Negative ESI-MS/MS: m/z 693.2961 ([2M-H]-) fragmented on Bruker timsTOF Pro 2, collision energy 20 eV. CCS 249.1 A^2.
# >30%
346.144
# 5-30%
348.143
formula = C14H25N3O5S
